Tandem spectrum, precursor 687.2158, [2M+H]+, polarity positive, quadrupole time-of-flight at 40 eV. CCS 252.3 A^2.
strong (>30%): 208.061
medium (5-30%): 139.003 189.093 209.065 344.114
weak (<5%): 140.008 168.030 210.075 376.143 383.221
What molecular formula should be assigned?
C18H17NO6
Which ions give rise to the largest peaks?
344.114 C18H18NO6+; 208.061 C10H10NO4+; 189.093 C12H13O2+; 139.003 C6H3O4+
Does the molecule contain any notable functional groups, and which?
carboxylic acid, amide, benzene ring, pyrrolidine, furan
Identify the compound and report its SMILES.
O=C(O)c1coc(C(=O)N2CCCC2c2ccc3c(c2)OCCO3)c1
